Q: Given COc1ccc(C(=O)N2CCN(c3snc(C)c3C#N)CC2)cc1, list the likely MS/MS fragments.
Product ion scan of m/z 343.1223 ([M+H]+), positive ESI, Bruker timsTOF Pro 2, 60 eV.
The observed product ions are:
intense (30-100%): m/z 135.0446 [C8H7O2+] 107.0498 [C7H7O+] 92.0263 77.0394 [C6H5+]
moderate (5-30%): m/z 79.0549 [C6H7+]
Collision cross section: 270.9
